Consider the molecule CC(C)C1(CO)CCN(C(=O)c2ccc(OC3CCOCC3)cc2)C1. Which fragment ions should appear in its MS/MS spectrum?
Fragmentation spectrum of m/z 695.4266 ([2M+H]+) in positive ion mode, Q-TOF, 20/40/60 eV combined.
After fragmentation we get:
121.0291:54[C7H5O2+] 205.0865:121[C12H13O3+] 348.2171:999[C20H30NO4+]
Collision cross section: 280.3
